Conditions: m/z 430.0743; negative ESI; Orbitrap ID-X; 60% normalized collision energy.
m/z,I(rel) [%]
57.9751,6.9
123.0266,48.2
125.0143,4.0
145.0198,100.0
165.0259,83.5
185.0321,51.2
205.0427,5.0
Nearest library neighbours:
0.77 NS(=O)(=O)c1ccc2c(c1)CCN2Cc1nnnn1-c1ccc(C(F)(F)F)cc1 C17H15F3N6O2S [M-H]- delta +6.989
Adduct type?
[M-H]-
Neutral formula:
C17H11F6N5O2
What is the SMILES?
O=C(NCc1ccc(OC(F)(F)F)cc1)c1nnn(-c2ccc(C(F)(F)F)cc2)n1
